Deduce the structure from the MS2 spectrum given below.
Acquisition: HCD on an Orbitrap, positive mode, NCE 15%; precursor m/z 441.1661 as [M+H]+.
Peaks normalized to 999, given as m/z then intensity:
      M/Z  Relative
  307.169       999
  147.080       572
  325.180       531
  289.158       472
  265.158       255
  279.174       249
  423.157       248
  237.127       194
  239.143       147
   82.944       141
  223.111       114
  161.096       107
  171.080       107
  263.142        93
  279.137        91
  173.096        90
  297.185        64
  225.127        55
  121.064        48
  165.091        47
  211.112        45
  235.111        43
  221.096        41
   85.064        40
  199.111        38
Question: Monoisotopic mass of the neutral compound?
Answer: 440.1600
Question: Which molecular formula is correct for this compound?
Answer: C21H29O8P
Question: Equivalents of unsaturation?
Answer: 8
Question: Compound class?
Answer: Lipids and lipid-like molecules > Steroids and steroid derivatives > Pregnane steroids
Question: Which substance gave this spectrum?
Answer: Prednisolone phosphate
Question: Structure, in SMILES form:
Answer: CC12C=CC(=O)C=C1CCC1C2C(O)CC2(C)C1CCC2(O)C(=O)COP(=O)(O)O
